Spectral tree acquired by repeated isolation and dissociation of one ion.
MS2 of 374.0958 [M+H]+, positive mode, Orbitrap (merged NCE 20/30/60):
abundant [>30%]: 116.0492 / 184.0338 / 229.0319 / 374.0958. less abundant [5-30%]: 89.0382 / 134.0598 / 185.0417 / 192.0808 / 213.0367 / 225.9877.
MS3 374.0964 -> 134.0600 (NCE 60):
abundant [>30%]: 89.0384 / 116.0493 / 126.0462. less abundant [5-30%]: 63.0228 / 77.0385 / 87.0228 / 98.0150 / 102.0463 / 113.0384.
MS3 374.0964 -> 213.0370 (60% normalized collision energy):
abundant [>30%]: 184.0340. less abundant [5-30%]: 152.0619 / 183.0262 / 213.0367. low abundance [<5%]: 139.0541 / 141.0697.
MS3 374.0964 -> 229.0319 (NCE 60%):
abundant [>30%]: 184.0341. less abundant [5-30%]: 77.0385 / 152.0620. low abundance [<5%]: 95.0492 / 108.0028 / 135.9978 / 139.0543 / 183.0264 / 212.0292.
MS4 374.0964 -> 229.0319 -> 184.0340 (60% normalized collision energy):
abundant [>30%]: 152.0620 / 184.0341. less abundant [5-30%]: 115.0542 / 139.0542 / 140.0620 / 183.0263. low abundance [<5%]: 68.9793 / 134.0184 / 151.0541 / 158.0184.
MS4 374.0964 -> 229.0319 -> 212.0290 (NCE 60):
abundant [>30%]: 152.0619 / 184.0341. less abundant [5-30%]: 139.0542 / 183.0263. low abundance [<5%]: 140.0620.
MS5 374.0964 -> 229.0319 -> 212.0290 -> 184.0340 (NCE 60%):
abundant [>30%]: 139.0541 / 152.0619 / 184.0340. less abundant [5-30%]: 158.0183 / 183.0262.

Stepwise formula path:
C21H16N3O2S+ -(C8H7N3)-> C13H9O2S+ -(CHO2)-> C12H8S+
C21H16N3O2S+ -(C8H7N3)-> C13H9O2S+ -(HO)-> C13H8OS+ -(CO)-> C12H8S+
- So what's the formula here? C21H15N3O2S
- Which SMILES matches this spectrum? C(c1ccccc1C#N)N1N=C(c2ccccc2)c2ccccc2S1(=O)=O
